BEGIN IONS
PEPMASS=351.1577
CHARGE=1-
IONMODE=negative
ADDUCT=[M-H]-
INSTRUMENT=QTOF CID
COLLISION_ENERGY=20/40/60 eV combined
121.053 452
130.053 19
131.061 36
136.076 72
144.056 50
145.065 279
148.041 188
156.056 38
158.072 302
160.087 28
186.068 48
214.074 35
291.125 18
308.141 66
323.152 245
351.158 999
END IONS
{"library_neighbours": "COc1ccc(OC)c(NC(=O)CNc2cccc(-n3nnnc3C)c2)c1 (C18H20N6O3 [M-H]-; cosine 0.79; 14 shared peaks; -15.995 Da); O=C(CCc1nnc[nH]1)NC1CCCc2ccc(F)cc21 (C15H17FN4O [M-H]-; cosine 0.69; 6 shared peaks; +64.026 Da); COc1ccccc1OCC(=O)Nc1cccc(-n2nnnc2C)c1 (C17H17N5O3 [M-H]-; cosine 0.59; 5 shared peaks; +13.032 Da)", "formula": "C18H20N6O2", "smiles": "COc1ccc(C)cc1NC(=O)CNc1cccc(-n2nnnc2C)c1", "name": "N-(2-methoxy-5-methylphenyl)-2-{[3-(5-methyl-1H-1,2,3,4-tetrazol-1-yl)phenyl]amino}acetamide"}
